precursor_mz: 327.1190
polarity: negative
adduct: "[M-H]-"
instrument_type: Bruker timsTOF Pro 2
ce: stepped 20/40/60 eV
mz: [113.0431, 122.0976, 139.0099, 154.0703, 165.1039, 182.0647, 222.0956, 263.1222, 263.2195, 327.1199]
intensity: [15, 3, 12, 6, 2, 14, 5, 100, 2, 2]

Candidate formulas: C15H21FN2O3S (+1.8 ppm), C10H22ClFN6OS (+4.4 ppm), C15H24N2O2S2 (-5.0 ppm), C7H17F5N6O3 (-6.0 ppm); 60 CHNOPSFCl formulas within 10 ppm. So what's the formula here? C15H21FN2O3S. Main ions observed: 263.1222 C14H19N2OS-, 222.0956 C12H16NOS-, 182.0647 C9H12NOS-, 139.0099 C6H5NOS-. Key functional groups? carboxylic acid; amide; pyrrolidine; thiazole. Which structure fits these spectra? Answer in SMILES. Cc1nc(CC(C)C)c(C(=O)N2CCC(CF)(C(=O)O)C2)s1.
